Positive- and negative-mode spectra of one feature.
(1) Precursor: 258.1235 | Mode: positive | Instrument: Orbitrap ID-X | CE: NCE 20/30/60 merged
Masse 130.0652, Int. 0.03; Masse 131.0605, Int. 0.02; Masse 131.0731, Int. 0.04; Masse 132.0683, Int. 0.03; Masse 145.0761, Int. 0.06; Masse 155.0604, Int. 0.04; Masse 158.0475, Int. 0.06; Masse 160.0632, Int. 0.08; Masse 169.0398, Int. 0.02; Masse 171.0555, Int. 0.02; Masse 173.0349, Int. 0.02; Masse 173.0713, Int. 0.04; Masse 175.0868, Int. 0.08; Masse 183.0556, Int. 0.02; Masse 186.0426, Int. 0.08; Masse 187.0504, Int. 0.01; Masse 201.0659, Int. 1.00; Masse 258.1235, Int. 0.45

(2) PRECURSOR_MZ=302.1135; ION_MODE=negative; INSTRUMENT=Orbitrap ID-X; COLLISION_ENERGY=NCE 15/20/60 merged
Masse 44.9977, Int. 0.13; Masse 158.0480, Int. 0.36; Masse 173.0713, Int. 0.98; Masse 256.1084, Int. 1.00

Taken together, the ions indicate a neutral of 257.1162 from 258.1235 as [M+H]+, 257.1153 from 302.1135 as [M+HCOO]-.
Formula	C14H15N3O2
Fragments	from the [M+HCOO]- precursor, 256.1084 C14H14N3O2-, 173.0713 C10H9N2O-, 158.0480 C9H6N2O-
Smiles	Cn1c(=O)ccc2ccc(NC(=O)NC3CC3)cc21
